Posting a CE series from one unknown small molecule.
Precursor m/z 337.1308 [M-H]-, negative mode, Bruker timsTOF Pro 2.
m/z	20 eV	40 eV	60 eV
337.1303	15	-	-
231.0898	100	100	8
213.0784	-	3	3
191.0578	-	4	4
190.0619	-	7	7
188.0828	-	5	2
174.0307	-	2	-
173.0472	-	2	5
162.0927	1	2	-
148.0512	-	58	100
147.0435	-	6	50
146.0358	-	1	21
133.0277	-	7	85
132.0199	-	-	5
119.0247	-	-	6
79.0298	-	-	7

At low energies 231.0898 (C11H11N4O2-) dominates the spectrum; 148.0512 (C7H6N3O-) does so at high energies.
Neutral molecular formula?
C18H18N4O3
Which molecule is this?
1-methyl-5-(3-methyl-2,3,4,5-tetrahydro-1,4-benzoxazepine-4-carbonyl)-1H-pyrazolo[3,4-b]pyridin-4-ol
Write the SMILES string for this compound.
CC1COc2ccccc2CN1C(=O)c1cnc2c(cnn2C)c1O
